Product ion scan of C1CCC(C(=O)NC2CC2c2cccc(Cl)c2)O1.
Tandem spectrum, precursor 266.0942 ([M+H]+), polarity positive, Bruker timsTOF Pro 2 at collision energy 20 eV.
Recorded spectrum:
168.0577 100
71.0497 37
151.0311 31
125.0155 6
116.0626 3
115.0545 2
